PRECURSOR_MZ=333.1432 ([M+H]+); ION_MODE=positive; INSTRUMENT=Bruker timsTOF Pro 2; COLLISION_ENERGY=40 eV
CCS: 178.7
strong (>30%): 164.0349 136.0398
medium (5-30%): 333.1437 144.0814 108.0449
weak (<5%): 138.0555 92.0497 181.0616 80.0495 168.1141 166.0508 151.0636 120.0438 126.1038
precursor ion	C15H20F3N2O3+
formula	C15H19F3N2O3
rdbe	6
smiles	Cc1ncc(C(=O)O)cc1C(=O)NC(CC(C)(C)C)C(F)(F)F
